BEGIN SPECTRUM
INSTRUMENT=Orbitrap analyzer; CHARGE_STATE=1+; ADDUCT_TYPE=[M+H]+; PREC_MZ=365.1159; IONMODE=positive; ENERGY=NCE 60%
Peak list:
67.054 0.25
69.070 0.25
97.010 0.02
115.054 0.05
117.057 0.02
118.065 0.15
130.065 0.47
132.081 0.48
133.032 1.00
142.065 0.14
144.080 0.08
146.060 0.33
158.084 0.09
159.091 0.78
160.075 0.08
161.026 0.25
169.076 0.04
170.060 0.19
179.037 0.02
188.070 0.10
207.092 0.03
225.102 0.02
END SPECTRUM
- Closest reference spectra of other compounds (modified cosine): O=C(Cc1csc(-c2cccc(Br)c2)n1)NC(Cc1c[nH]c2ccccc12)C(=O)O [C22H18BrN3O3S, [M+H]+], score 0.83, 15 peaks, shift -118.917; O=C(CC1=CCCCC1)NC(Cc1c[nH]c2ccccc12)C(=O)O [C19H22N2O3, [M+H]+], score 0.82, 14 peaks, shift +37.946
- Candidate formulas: C12H18ClF5N4O (-0.8 ppm), C17H20N2O5S (-1.8 ppm), C18H21FN2OS2 (+1.9 ppm), C13H14ClFN10 (+3.0 ppm), C10H26ClN4O4PS (-4.0 ppm); 62 CHNOPSFCl formulas within 5 ppm
- Neutral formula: C17H20N2O5S
- Assigned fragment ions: 159.091 C10H11N2+; 133.032 C5H9O2S+; 132.081 C9H10N+
- Please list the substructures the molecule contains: carboxylic acid, amide, sulfone, benzene ring, indole
- Tentative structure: O=C(CC1CCS(=O)(=O)C1)NC(Cc1c[nH]c2ccccc12)C(=O)O
